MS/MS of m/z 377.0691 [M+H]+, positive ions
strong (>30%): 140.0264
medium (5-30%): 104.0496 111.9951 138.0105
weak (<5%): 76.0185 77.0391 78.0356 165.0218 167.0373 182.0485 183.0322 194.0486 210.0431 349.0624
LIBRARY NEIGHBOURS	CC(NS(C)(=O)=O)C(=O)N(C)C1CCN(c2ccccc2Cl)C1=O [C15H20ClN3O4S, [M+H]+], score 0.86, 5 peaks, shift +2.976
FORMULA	C16H14Cl2N6O
PRECURSOR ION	C16H15Cl2N6O+
FRAGMENTS	140.0264 C7H7ClN+; 138.0105 C7H5ClN+; 111.9951 C5H3ClN+
SMILES	c1(Cl)ccc(C(C)NC(=O)Cn2nnc(-c3ccc(Cl)cc3)n2)nc1
INSTRUMENT	Bruker timsTOF Pro 2
COLLISION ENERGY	20/40/60 eV combined
CCS	191.6
